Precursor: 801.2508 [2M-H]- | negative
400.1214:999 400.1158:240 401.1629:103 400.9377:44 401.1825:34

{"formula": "C22H16FN5O2", "rdbe": "17", "instrument": "Bruker timsTOF Pro 2", "collision_energy": "20 eV", "ccs": "275.3"}
